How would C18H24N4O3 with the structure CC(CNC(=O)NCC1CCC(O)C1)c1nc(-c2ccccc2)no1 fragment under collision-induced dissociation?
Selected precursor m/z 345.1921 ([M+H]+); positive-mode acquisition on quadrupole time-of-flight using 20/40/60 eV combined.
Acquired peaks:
peak;m/z (Th);rel_int;Annotation
1;81.070;0.08;C6H9+
2;104.050;0.13;C7H6N+
3;116.107;0.05;C6H14NO+
4;119.061;0.42;C7H7N2+
5;145.041;0.05;C8H5N2O+
6;175.087;0.21;C10H11N2O+
7;187.087;0.06;C11H11N2O+
8;204.113;1.00;C11H14N3O+
9;230.093;0.13;C12H12N3O2+
10;327.183;0.13;C18H23N4O2+
11;345.193;0.17;C18H25N4O3+
Collision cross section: 186.2
